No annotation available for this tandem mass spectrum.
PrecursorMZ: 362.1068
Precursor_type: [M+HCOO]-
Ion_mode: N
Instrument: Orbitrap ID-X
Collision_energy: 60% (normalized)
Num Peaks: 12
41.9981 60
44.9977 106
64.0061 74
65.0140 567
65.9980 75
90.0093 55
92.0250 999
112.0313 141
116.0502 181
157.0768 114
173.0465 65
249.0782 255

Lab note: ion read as [M+HCOO]-, so M = 362.1068 - 44.9982 = 317.1086 Da.
25 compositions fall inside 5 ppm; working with C15H13F2N5O (-0.7 ppm; RDBE 11).
Taking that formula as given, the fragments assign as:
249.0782 C14H9N4O-, loss of C2H5F2NO2
157.0768 C10H9N2-, loss of C6H5F2N3O3
112.0313 C4H3FN3-, loss of C12H11FN2O3
92.0250 C4H2N3-, loss of C12H12F2N2O3
65.0140 C3HN2-, loss of C13H13F2N3O3
We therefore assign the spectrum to n1cc(NC(=O)c2cn(-c3ccccc3)nc2C)cn1C(F)F, a compound of formula C15H13F2N5O.
